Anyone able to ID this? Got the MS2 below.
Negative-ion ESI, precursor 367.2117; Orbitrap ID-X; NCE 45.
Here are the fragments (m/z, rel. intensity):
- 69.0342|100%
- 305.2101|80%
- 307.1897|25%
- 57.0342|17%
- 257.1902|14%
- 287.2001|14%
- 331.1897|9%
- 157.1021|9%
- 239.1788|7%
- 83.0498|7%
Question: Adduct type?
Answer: [M-H]-
Question: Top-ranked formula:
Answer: C20H32O6
Question: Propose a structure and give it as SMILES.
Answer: C(O)(CO)C(=CCC1C(=C)CCC2C(C)(CO)C(O)CCC12C)C(=O)O
